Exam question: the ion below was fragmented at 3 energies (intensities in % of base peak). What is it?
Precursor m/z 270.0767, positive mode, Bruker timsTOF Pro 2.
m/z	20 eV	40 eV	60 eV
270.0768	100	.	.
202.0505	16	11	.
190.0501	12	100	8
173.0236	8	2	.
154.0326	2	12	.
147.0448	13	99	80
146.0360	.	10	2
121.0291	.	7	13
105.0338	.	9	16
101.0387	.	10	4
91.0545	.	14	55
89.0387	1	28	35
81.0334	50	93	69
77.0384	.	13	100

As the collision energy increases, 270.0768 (C15H12NO4+) gives way to 77.0384 (C6H5+) as the dominant ion.
What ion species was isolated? [M+H]+
Fragment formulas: 202.0505 C11H8NO3+; 190.0501 C10H8NO3+; 147.0448 C9H7O2+; 146.0360 C9H6O2+; 81.0334 C5H5O+; 77.0384 C6H5+
Best-fit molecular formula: C15H11NO4
Canonical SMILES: O=C(NCc1ccco1)c1cc(=O)c2ccccc2o1
What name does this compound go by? N-[(furan-2-yl)methyl]-4-oxo-4H-chromene-2-carboxamide
